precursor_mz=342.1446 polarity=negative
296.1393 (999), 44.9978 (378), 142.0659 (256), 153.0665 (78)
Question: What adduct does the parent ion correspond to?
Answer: [M+HCOO]-
Question: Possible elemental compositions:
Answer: C12H19F4N3O (-0.1 ppm), C9H23N5O4S (-2.3 ppm), C17H19N3O2 (-4.5 ppm), C8H21FN7O2P (-4.8 ppm); 12 CHNOPSFCl formulas within 5 ppm
Question: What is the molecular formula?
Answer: C17H19N3O2
Question: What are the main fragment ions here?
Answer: 296.1393 C17H18N3O2-, 153.0665 C7H9N2O2-, 142.0659 C10H8N-
Question: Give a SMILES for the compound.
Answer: O=C(NCC(=O)N1CCCC1)Nc1ccc2ccccc2c1
Question: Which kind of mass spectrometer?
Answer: Orbitrap ID-X
Question: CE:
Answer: NCE 15%
